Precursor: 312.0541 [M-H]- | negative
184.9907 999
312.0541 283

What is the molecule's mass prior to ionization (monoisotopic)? 313.0620
Formulas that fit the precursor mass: C15H12N3O3P (-0.8 ppm), C13H15NO6S (-2.0 ppm), C9H11F4N5OS (-2.1 ppm), C9H9ClFN9O (+3.6 ppm); 28 CHNOPSFCl formulas within 5 ppm
State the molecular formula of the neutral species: C13H15NO6S
Deduced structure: CC1CCC(C(=O)O)N1S(=O)(=O)c1ccc2c(c1)OCO2
MS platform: Orbitrap ID-X
Collision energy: NCE 20%
